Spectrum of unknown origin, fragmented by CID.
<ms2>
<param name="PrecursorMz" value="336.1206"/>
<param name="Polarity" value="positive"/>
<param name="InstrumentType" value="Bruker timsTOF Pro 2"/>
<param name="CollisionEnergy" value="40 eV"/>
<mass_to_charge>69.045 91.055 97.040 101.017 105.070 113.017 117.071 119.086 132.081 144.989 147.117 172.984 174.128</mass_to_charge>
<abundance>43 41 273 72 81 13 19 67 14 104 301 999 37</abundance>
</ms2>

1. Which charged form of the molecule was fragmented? [M+H]+
2. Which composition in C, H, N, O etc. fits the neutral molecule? C16H21N3OS2
3. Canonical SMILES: Cc1nnc(SCC(=O)NCCc2ccc(C(C)C)cc2)s1
